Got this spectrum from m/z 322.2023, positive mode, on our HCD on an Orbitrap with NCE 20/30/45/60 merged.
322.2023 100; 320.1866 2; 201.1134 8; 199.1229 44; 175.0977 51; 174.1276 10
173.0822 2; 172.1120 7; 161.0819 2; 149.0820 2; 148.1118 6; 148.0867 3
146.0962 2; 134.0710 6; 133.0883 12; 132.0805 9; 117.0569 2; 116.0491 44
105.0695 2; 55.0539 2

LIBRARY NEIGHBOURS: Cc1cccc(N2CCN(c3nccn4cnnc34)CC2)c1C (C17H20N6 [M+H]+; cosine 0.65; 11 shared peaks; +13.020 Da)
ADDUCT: [M+H]+
NEUTRAL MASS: 321.1953
FORMULA: C19H23N5
FRAGMENTS: 175.0977 C9H11N4+, 174.1276 C12H16N+, 133.0883 C9H11N+, 132.0805 C9H10N+, 116.0491 C8H6N+
SMILES: Cc1cccc(N2CCN(c3nc4cccnc4n3C)CC2)c1C
NAME: 1-(2,3-dimethylphenyl)-4-{3-methyl-3H-imidazo[4,5-b]pyridin-2-yl}piperazine
